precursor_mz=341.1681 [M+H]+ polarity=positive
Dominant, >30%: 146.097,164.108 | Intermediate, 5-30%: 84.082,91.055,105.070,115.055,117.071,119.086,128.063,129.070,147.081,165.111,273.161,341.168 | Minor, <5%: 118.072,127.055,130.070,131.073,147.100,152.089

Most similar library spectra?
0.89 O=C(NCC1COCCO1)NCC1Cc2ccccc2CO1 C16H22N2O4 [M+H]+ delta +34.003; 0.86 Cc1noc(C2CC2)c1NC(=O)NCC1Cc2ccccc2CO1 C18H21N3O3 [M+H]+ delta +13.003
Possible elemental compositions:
C17H22F2N2O3 (+2.9 ppm), C14H27Cl2FN4 (+3.4 ppm), C10H25N6O5P (-4.6 ppm), C10H25FN8S2 (-5.7 ppm); 45 CHNOPSFCl formulas within 10 ppm
Neutral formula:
C17H22F2N2O3
Compound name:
3-[3-(difluoromethoxy)cyclopentyl]-1-{[(3S)-3,4-dihydro-1H-2-benzopyran-3-yl]methyl}urea
Compound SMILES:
O=C(NCC1Cc2ccccc2CO1)NC1CCC(OC(F)F)C1
Instrument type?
Bruker timsTOF Pro 2
Collision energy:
20/40/60 eV combined
